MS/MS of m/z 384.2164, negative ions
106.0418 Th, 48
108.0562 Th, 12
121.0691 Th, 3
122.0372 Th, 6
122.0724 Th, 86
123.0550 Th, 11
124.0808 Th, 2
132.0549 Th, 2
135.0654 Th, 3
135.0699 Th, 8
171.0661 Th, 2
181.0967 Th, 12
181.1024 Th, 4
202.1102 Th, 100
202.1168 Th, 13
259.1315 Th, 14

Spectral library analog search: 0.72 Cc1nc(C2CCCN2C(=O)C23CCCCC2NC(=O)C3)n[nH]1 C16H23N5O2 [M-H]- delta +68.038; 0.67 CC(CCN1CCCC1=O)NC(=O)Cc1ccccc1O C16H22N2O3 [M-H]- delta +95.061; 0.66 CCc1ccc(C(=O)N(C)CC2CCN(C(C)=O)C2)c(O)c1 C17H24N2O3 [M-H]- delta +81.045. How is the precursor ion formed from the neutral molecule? [M-H]-. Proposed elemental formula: C19H27N7O2. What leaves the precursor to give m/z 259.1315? C7H11NO. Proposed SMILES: Cc1cc(C)nc(-n2nc(C)cc2NC(=O)CNC2CCCCC2C(N)=O)n1. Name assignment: 2-[({[1-(4,6-dimethylpyrimidin-2-yl)-3-methyl-1H-pyrazol-5-yl]carbamoyl}methyl)amino]cyclohexane-1-carboxamide. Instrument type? Bruker timsTOF Pro 2. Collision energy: 40 eV. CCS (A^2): 199.7.
